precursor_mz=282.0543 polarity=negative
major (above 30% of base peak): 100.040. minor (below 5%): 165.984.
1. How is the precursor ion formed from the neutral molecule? [M-H]-
2. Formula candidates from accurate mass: C8H11F2N3O6 (-0.1 ppm), C12H6FN7O (-0.7 ppm), C12H14FN3S2 (+0.9 ppm), C13H14ClNO4 (+1.6 ppm); 37 CHNOPSFCl formulas within 10 ppm
3. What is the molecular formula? C13H14ClNO4
4. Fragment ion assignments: 165.984 C8H3ClO2-; 100.040 C4H6NO2-
5. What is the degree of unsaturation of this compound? 7
6. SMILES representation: COc1ccc(Cl)cc1CC(=O)NC1(C(=O)O)CC1
7. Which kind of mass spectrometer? Bruker timsTOF Pro 2
8. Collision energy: 60 eV
9. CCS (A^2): 165.5
